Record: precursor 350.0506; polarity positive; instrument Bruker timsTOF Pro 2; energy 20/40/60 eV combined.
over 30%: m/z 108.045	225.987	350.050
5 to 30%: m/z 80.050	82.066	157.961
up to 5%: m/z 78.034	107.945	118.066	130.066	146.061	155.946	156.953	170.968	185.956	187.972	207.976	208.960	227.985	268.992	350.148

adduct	[M+H]+
neutral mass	349.0426
formula	C15H16BrN3O2
groups	amide, pyridine, aryl bromide
smiles	Cn1cccc1C(=O)NC1CCOC1c1cncc(Br)c1
name	N-[(2R,3S)-2-(5-bromopyridin-3-yl)oxolan-3-yl]-1-methyl-1H-pyrrole-2-carboxamide
